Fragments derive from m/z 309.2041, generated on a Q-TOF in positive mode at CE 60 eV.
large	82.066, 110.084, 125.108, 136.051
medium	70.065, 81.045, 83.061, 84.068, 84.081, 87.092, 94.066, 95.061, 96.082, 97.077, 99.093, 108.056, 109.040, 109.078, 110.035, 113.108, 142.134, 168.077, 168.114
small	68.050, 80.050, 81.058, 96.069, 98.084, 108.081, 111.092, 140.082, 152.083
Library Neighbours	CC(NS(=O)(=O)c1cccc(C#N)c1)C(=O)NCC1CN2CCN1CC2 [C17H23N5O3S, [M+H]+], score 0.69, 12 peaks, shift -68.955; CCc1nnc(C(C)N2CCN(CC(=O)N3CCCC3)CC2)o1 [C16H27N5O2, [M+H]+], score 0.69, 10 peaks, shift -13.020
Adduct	[M+H]+
Formula	C14H24N6O2
Fragments	136.051 C6H6N3O+, 125.108 C7H13N2+, 82.066 C5H8N+
Groups	methoxy, tertiary amine, urea, piperazine, pyrazole
Smiles	COCCn1cc(NC(=O)NCC2CN3CCN2CC3)cn1
